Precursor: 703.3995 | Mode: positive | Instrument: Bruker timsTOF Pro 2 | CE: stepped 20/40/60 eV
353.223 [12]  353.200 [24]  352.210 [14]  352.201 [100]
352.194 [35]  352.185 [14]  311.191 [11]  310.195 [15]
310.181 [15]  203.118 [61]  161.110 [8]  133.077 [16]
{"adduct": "[2M+H]+", "formula": "C21H25N3O2", "precursor_ion": "C42H51N6O4+", "name": "2-(5-acetyl-2,3,4,5-tetrahydro-1H-1,5-benzodiazepin-1-yl)-N-(3,4-dimethylphenyl)acetamide", "smiles": "CC(=O)N1CCCN(CC(=O)Nc2ccc(C)c(C)c2)c2ccccc21"}
